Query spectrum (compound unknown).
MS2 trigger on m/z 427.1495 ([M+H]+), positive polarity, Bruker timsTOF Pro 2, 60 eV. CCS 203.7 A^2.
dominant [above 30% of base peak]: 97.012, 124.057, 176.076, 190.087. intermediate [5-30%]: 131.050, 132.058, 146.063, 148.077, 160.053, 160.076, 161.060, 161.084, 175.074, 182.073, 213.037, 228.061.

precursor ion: C23H24FN2O3S+
formula: C23H23FN2O3S
rdbe: 13
groups: amide, methoxy, tertiary amine, benzene ring, thiophene, aryl fluoride
smiles: COc1cc2c(cc1OC)C(c1cccs1)N(CC(=O)Nc1ccccc1F)CC2
